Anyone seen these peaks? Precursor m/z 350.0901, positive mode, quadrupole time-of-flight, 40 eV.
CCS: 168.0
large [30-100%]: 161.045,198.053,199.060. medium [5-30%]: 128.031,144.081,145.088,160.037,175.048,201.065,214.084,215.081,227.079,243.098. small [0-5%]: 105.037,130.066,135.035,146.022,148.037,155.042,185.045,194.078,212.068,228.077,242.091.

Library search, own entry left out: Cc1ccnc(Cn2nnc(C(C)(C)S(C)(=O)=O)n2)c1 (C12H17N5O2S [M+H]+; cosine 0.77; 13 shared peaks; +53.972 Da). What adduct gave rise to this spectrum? [M+H]+. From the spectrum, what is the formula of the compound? C12H14F3N5O2S. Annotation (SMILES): CC(C)(c1nnn(Cc2ncccc2C(F)(F)F)n1)S(C)(=O)=O.
